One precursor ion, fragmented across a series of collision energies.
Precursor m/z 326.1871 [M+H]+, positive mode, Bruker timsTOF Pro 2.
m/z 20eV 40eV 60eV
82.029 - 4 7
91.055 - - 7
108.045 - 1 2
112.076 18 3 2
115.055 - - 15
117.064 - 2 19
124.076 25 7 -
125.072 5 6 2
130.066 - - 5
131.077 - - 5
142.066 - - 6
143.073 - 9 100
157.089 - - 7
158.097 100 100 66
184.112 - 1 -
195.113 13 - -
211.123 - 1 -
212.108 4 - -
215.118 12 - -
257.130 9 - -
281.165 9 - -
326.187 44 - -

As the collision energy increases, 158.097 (C11H12N+) gives way to 143.073 (C10H9N+) as the dominant ion.
FRAGMENTS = 215.118 C13H15N2O+, 195.113 C10H15N2O2+, 158.097 C11H12N+, 143.073 C10H9N+, 124.076 C7H10NO+, 115.055 C9H7+, 112.076 C6H10NO+
FORMULA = C19H23N3O2
SMILES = CCCc1ncc(CNC(=O)C(C)c2cn(C)c3ccccc23)o1
